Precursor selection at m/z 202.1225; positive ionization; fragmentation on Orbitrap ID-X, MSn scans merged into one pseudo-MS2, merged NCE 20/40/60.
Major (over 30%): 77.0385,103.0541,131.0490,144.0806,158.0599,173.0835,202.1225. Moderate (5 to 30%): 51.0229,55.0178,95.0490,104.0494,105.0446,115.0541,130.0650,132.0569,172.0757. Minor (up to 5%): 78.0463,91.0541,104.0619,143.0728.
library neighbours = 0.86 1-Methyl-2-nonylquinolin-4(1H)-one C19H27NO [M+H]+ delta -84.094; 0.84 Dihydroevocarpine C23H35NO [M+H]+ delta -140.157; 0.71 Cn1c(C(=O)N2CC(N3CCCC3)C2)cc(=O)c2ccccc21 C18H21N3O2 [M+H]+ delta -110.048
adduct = [M+H]+
candidate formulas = C13H15NO (-0.7 ppm)
formula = C13H15NO
smiles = CCCc1cc(=O)c2ccccc2n1C
name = Leptomerine
reported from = Haplophyllum griffithianum
